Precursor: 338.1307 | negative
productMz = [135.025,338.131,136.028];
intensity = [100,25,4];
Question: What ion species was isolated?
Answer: [M-H]-
Question: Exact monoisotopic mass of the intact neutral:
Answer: 339.1383
Question: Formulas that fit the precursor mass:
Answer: C19H18FN3O2 (-1.0 ppm), C14H21N5O3S (+4.3 ppm), C11H23ClFN7S (-8.4 ppm); 50 CHNOPSFCl formulas within 10 ppm
Question: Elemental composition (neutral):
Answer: C19H18FN3O2
Question: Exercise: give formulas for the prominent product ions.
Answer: 135.025 C8H4FO-
Question: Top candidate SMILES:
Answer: O=C(NC1CCN(c2ccccn2)CC1)c1cc2cc(F)ccc2o1
Question: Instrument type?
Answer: Bruker timsTOF Pro 2
Question: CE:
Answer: 20 eV
Question: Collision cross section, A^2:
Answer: 188.7
